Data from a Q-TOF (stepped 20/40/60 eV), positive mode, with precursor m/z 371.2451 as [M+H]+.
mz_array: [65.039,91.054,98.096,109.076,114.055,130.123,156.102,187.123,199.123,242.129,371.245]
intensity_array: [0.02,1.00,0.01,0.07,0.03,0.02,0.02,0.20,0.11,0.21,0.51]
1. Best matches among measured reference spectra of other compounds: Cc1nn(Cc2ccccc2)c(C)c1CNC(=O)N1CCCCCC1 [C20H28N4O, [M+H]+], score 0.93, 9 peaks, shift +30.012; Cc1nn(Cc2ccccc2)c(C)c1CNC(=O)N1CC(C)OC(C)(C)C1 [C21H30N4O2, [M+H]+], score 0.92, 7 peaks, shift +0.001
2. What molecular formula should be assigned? C21H30N4O2
3. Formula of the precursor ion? C21H31N4O2+
4. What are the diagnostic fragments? 91.054 = benzyl/tropylium
5. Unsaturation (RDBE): 9
6. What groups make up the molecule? methoxy, urea, benzene ring, piperidine, pyrazole
7. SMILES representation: COC1CCN(C(=O)NCc2c(C)nn(Cc3ccccc3)c2C)C(C)C1
